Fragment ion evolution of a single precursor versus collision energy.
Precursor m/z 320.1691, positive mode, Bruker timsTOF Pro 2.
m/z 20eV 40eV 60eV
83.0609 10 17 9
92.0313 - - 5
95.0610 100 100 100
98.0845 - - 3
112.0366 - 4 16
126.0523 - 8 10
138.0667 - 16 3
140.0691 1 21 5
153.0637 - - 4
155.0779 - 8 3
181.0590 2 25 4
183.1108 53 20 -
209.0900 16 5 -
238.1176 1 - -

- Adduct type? [M+H]+
- Annotated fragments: 209.0900 C8H12F3N2O+; 183.1108 C7H14F3N2+; 181.0590 C6H8F3N2O+; 140.0691 C5H9F3N+; 138.0667 C6H8N3O+; 126.0523 C4H7F3N+; 112.0366 C3H5F3N+; 83.0609 C4H7N2+
- Neutral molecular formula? C13H20F3N5O
- Which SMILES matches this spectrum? Cn1cc(CNC(=O)N2CCCN(CC(F)(F)F)CC2)cn1
